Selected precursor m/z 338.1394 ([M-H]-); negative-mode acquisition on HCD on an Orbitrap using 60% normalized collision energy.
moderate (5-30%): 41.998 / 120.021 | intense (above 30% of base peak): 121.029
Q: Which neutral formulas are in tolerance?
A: C20H21NO4 (-1.1 ppm), C11H23FN5O4P (-1.5 ppm), C14H27Cl2N3O2 (-4.0 ppm); 25 CHNOPSFCl formulas within 5 ppm
Q: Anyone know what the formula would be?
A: C20H21NO4
Q: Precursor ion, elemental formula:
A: C20H20NO4-
Q: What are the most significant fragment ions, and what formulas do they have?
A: 41.998 CNO-
Q: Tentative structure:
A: COC(=O)c1ccc(C(=O)NCC2(O)CCc3ccccc3C2)cc1
